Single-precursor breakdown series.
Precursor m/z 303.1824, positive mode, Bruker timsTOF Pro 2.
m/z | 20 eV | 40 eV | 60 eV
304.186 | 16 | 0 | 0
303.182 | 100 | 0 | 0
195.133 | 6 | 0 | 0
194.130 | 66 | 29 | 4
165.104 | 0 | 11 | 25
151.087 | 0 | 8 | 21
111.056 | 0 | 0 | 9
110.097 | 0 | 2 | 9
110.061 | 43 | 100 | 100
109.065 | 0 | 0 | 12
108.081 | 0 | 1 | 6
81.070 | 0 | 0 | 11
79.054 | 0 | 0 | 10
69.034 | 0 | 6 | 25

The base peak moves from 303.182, C16H23N4O2+, at the lowest energy to 110.061, C6H8NO+, at the highest.
Question: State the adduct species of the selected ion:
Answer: [M+H]+
Question: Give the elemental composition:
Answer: C16H22N4O2
Question: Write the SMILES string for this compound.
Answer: o1c(C)nnc1C12CCCC1CN(Cc1nc(C)oc1C)C2
